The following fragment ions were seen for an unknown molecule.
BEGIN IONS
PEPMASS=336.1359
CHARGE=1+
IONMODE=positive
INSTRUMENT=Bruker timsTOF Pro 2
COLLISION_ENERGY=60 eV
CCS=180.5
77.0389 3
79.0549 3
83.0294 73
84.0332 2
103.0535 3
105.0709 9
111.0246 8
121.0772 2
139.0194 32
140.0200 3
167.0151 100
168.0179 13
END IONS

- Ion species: [M+H]+
- Write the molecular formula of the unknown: C16H18FN3O4
- In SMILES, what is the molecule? c1c(C(=O)O)ccc(C(=O)NC(C)c2nc(C(C)(C)C)no2)c1F
